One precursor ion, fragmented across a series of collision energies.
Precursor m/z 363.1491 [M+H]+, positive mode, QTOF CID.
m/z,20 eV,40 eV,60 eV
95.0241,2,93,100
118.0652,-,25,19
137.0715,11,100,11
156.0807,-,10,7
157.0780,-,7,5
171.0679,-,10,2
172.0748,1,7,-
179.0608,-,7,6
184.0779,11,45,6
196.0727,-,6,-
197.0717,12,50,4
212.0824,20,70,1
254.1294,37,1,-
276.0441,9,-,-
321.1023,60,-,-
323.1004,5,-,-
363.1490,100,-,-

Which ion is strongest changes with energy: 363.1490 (C17H23N4O3S+) at the low end, 95.0241 (C4H3N2O+) at the high end.
Fragments	321.1023 C14H17N4O3S+; 254.1294 C15H16N3O+; 212.0824 C12H10N3O+; 197.0717 C12H9N2O+; 184.0779 C9H14NOS+; 137.0715 C7H9N2O+; 118.0652 C8H8N+; 95.0241 C4H3N2O+
Formula	C17H22N4O3S
Name	N-ethyl-1-[1-(propan-2-yl)-1H-pyrazole-4-carbonyl]-2,3-dihydro-1H-indole-6-sulfonamide
Smiles	c1cc(S(=O)(=O)NCC)cc2c1CCN2C(=O)c1cnn(C(C)C)c1
